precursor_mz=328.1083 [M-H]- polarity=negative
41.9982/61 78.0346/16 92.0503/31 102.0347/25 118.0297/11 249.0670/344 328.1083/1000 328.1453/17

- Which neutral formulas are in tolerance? C12H19N5O4S (-0.6 ppm), C20H15N3O2 (-2.6 ppm), C12H17ClFN7O (-3.5 ppm), C11H23NO8S (+3.5 ppm); 28 CHNOPSFCl formulas within 5 ppm
- What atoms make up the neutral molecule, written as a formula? C20H15N3O2
- Double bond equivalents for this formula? 15
- Canonical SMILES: O=C(Nc1ccc(N2Cc3ccccc3C2=O)cc1)c1cccnc1
- Which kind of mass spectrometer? Orbitrap ID-X
- Collision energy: merged NCE 20/45/60
